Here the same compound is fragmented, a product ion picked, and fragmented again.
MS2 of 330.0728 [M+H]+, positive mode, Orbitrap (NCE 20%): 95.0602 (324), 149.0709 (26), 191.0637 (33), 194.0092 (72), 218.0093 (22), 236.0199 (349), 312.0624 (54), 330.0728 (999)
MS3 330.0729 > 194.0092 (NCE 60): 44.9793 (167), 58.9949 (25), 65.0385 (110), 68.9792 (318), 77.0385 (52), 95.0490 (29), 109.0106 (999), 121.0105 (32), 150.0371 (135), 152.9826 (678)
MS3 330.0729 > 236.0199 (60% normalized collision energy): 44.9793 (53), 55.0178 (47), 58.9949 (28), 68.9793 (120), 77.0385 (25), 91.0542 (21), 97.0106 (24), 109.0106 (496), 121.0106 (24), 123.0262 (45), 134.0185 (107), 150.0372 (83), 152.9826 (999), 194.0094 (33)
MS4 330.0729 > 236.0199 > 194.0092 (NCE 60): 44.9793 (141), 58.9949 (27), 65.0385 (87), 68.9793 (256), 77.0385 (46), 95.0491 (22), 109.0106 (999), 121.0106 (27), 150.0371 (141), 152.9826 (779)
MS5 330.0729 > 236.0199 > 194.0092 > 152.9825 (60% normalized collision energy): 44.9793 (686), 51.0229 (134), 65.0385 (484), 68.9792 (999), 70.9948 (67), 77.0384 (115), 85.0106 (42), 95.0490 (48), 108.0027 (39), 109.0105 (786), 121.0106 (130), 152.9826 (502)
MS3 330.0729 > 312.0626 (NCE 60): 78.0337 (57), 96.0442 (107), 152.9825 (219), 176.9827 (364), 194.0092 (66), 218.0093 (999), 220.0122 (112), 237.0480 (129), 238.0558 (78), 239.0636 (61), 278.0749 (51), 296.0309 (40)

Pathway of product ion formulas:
C16H16N3OS2+ -(C7H8N2O)-> C9H8NS2+
C16H16N3OS2+ -(C5H6N2)-> C11H10NOS2+ -(C2H2O)-> C9H8NS2+ -(C2H3N)-> C7H5S2+
C16H16N3OS2+ -(H2O)-> C16H14N3S2+
1. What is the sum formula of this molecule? C16H15N3OS2
2. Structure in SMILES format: s1cccc1-c1nc(C)sc1CCC(=O)Nc1ccccn1
